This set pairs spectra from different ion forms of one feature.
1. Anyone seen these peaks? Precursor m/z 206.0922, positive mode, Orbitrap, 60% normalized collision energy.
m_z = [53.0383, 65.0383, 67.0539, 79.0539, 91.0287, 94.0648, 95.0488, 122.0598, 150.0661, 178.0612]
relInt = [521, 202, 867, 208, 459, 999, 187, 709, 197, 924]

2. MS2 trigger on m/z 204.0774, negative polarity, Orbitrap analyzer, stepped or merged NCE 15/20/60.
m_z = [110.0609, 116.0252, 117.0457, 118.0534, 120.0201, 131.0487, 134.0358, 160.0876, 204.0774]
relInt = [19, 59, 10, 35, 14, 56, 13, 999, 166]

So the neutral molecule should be 205.0849 from 206.0922 as [M+H]+; 205.0847 from 204.0774 as [M-H]-.
{"formula": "C10H11N3O2", "fragments": "from the [M+H]+ precursor, 178.0612 C8H8N3O2+; 150.0661 C7H8N3O+", "smiles": "CCn1ncc2c(C(=O)O)cc(C)nc21"}
